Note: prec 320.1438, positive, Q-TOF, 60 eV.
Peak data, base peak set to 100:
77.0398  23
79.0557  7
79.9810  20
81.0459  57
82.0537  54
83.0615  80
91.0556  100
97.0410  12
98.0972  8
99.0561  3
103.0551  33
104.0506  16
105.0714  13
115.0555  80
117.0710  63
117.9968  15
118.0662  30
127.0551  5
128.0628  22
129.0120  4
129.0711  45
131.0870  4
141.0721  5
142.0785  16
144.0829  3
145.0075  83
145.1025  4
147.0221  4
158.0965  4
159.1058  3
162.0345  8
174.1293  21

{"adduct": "[M+H]+", "formula": "C16H21N3O2S", "smiles": "Cn1cc(S(=O)(=O)N2CC(C)(C)CC2c2ccccc2)cn1", "name": "4-[(4,4-dimethyl-2-phenylpyrrolidin-1-yl)sulfonyl]-1-methyl-1H-pyrazole"}
